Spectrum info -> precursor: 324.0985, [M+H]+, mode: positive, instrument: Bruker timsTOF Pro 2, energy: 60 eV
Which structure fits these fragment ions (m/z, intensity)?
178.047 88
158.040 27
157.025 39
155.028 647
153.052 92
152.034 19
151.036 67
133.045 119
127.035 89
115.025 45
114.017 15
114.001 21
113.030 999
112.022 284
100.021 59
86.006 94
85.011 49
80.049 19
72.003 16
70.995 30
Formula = C15H15F2N3OS
Fragments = 178.047 C10H6F2N+, 155.028 C6H7N2OS+, 153.052 C9H7F2+, 133.045 C9H6F+, 127.035 C7H5F2+, 113.030 C5H7NS+, 112.022 C5H6NS+, 86.006 C3H4NS+
Groups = urea, benzene ring, thiazole, aryl fluoride
Smiles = Cc1ncsc1CNC(=O)N1CCc2c(F)cc(F)cc2C1
Name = 5,7-difluoro-N-[(4-methyl-1,3-thiazol-5-yl)methyl]-1,2,3,4-tetrahydroisoquinoline-2-carboxamide
